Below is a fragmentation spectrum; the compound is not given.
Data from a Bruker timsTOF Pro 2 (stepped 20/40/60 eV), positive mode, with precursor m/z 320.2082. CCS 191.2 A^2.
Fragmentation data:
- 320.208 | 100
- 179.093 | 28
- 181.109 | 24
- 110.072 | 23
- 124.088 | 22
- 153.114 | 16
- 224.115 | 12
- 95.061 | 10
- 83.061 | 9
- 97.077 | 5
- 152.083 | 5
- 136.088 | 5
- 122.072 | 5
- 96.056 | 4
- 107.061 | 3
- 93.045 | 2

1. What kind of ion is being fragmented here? [M+H]+
2. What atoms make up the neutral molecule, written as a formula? C16H25N5O2
3. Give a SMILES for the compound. CC1CCC(NC(=O)N2CCN(c3cnn(C)c3)C(=O)C2)CC1
